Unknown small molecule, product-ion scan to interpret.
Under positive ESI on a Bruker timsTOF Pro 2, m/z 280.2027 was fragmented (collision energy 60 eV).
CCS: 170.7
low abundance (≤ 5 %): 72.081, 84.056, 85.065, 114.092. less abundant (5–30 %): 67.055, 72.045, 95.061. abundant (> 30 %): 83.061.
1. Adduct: [M+H]+
2. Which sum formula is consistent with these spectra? C15H25N3O2
3. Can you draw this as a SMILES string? Cc1cnn(CCC(=O)N(C(C)C)C2CCOCC2)c1
